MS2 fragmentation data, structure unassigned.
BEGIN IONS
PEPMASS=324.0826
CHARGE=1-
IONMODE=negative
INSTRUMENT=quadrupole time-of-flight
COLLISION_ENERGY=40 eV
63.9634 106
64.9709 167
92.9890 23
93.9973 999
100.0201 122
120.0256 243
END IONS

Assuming [M-H]-, what neutral mass results? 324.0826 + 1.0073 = 325.0899 Da.
64 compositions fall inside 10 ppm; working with C14H16FN3O3S (+0.7 ppm; RDBE 8).
Major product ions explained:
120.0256 C7H3FN-, loss of C7H12N2O3S
93.9973 CH4NO2S-, loss of C13H11FN2O
64.9709 HO2S-, loss of C14H14FN3O
63.9634 O2S-, loss of C14H15FN3O
Cleavage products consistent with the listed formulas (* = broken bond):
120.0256 *c1ccc(F)c(C#N)c1
93.9973 *S(=O)(=O)NC
Identified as 1-(3-cyano-4-fluorobenzoyl)-N-methylpiperidine-3-sulfonamide (C14H16FN3O3S); SMILES: CNS(=O)(=O)C1CCCN(C(=O)c2ccc(F)c(C#N)c2)C1
Stereo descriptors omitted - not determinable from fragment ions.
